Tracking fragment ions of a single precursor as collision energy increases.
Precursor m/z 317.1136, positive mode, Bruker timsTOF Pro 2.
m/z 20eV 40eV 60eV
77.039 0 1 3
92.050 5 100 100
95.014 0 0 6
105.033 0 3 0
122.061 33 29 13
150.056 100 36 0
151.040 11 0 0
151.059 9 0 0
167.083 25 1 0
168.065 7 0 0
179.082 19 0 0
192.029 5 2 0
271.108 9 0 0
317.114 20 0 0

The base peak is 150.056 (C8H8NO2+) when the collision energy is low and 92.050 (C6H6N+) when it is high.
How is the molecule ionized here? [M+H]+
Interpreted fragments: 179.082 C9H11N2O2+, 167.083 C8H11N2O2+, 151.040 C8H7O3+, 150.056 C8H8NO2+, 122.061 C7H8NO+, 92.050 C6H6N+
Anyone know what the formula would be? C16H16N2O5
Propose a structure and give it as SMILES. COc1cc(C)cnc1C(=O)N1CCc2occc2C1C(=O)O
